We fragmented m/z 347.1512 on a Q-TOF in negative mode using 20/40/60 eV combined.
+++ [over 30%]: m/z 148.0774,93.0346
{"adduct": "[M-H]-", "candidate_formulas": "C20H20N4O2 (-0.4 ppm), C17H29FO2S2 (-2.4 ppm), C15H26ClFN4S (+9.8 ppm); 57 CHNOPSFCl formulas within 10 ppm", "formula": "C20H20N4O2", "precursor_ion": "C20H19N4O2-", "smiles": "O=C(NCc1cnn(-c2ccccc2)c1)NC1CCOc2ccccc21", "name": "1-(3,4-dihydro-2H-1-benzopyran-4-yl)-3-[(1-phenyl-1H-pyrazol-4-yl)methyl]urea"}
